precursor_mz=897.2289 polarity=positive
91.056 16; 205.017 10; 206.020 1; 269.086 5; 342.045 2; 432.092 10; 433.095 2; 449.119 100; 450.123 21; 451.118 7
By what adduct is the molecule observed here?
[2M+H]+
Molecular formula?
C24H18ClFN4O2
Formula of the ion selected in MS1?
C48H37Cl2F2N8O4+
Enter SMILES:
NC(=O)c1cc(NC(=O)c2cn(Cc3ccccc3)nc2-c2ccc(Cl)cc2)ccc1F
MS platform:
Bruker timsTOF Pro 2
Energy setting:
stepped 20/40/60 eV
CCS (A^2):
286.7
